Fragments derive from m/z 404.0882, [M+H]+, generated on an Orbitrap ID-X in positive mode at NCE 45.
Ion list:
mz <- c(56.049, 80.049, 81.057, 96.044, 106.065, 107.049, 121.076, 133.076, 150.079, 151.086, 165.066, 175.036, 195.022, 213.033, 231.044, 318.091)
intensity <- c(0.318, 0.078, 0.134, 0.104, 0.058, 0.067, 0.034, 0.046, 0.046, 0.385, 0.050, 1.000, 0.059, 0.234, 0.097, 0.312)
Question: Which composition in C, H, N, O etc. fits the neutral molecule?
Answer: C16H16F3N3O4S
Question: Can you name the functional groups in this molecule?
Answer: lactam, sulfonamide, benzene ring, trifluoromethyl
Question: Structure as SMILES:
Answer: O=C1NCCCn2cc(S(=O)(=O)NCc3ccc(OC(F)(F)F)cc3)cc21
Question: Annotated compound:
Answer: 1-OXO-N-{[4-(TRIFLUOROMETHOXY)PHENYL]METHYL}-1H,2H,3H,4H,5H-PYRROLO[1,2-A][1,4]DIAZEPINE-8-SULFONAMIDE
